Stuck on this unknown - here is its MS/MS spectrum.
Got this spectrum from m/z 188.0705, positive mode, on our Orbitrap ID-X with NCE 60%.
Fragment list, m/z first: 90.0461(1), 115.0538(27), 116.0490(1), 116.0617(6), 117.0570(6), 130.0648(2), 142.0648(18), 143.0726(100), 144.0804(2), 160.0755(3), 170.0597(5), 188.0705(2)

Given [M+H]+, one obtains M = 188.0705 - 1.0073 = 187.0632 Da.
Against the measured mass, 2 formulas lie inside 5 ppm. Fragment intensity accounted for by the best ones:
C11H9NO2 -0.6 ppm, 100%
C6H10ClN5 +4.0 ppm, 0%
Discriminating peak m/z 143.0726: C11H9NO2 explains as C10H9N+; C6H10ClN5 has no candidate.
Most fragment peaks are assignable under C11H9NO2, so it is kept (-0.6 ppm, RDBE 8).
Reading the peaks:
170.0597 C11H8NO+, loss of water (H2O)
143.0726 C10H9N+, loss of CHO2
142.0648 C10H8N+, loss of formic acid (or H2O + CO) (CH2O2)
Q: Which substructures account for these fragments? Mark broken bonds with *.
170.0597 *C(=O)Cc1cnc2ccccc2c1
143.0726 *Cc1cnc2ccccc2c1
142.0648 *Cc1cnc2ccccc2c1
Record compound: 2-(QUINOLIN-3-YL)ACETIC ACID [C11H9NO2] O=C(O)Cc1cnc2ccccc2c1
